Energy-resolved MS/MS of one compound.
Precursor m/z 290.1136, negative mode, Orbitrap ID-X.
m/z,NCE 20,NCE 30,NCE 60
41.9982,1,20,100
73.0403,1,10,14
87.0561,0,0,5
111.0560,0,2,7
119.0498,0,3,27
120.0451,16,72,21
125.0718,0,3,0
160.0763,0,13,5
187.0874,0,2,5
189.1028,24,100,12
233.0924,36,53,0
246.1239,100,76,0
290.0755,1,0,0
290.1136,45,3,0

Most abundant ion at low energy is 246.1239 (C13H16N3O2-); at high energy it is 41.9982 (CNO-).
1. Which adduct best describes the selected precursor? [M-H]-
2. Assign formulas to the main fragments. 246.1239 C13H16N3O2-, 233.0924 C12H13N2O3-, 189.1028 C11H13N2O-, 160.0763 C10H10NO-, 120.0451 C7H6NO-, 119.0498 C8H7O-, 73.0403 C2H5N2O-, 41.9982 CNO-
3. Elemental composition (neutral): C14H17N3O4
4. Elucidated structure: NCC(=O)N1CC(NC(=O)c2ccccc2)CC1C(=O)O
5. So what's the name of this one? Danegaptide
